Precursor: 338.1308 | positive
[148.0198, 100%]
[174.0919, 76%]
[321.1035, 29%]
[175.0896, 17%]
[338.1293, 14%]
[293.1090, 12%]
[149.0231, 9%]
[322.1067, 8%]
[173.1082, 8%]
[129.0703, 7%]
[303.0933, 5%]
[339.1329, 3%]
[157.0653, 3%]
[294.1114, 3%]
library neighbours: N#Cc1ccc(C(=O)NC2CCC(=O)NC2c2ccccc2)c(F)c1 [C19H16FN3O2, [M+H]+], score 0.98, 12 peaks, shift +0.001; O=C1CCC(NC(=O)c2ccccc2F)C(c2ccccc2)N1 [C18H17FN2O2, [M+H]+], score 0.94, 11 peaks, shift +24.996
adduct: [M+H]+
neutral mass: 337.1227
formula: C19H16FN3O2
groups: amide, lactam, nitrile, benzene ring, aryl fluoride
smiles: N#Cc1ccc(F)c(C(=O)NC2CCC(=O)NC2c2ccccc2)c1
instrument: Bruker timsTOF Pro 2
collision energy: 20 eV
ccs: 187.0
